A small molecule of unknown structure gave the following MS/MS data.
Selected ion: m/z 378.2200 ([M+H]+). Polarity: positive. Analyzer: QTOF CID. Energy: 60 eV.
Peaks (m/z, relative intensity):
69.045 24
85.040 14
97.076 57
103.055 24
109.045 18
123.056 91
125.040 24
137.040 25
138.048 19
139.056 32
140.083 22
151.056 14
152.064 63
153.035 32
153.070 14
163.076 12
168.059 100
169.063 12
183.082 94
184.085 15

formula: C20H28FN3O3
name: 5-ethyl-N-[1-(2-fluoro-4,5-dimethoxyphenyl)ethyl]-1-(2-methylpropyl)-1H-pyrazole-4-carboxamide
smiles: CCc1c(C(=O)NC(C)c2cc(OC)c(OC)cc2F)cnn1CC(C)C
